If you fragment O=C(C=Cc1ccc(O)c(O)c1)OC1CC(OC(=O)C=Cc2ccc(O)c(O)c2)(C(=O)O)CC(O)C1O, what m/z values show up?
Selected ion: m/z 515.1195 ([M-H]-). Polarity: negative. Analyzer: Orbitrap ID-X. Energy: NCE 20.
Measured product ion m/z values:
179.034 28 C9H7O4-
191.055 10 C7H11O6-
335.076 20 C16H15O8-
353.086 100 C16H17O9-
515.118 24 C25H23O12-
